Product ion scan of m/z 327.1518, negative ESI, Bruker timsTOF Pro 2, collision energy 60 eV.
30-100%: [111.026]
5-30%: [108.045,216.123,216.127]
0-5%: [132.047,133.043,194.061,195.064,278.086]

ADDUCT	[M-H]-
FORMULA	C19H21FN2O2
SMILES	O=C(Nc1cccc(COc2cccc(F)c2)c1)C1CCNCC1
